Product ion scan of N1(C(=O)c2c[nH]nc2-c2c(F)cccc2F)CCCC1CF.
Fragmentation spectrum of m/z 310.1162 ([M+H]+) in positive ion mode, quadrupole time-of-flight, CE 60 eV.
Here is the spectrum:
over 30%: [151.0361 152.0312 180.0264 207.0371 [C10H5F2N2O+]]
5 to 30%: [101.0202 120.0251 125.0204 132.0250 140.0309 164.0312]
up to 5%: [84.0813 [C5H10N+] 131.0298 148.0317 159.0356 [C9H4FN2+] 160.0205 165.0154]
